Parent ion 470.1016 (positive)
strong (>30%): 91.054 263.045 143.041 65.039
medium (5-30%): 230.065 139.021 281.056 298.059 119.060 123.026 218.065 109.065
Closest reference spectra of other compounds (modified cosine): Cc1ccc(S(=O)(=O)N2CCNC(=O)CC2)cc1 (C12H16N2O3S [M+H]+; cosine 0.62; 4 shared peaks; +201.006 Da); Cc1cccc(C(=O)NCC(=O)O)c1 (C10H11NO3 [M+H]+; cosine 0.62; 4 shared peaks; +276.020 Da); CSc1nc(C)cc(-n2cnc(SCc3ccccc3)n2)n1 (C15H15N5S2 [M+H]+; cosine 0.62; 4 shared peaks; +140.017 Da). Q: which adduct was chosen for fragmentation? [M+NH4]+. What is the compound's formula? C20H18F2N2O4S2. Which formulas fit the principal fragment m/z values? 143.041 C6H5F2N2+; 139.021 C7H7OS+; 91.054 C7H7+. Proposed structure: Cc1ccc(S(=O)(=O)Nc2cc(F)c(F)cc2NS(=O)(=O)c2ccc(C)cc2)cc1. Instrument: Orbitrap ID-X, MSn scans merged into one pseudo-MS2. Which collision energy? merged NCE 15/20/40/60.
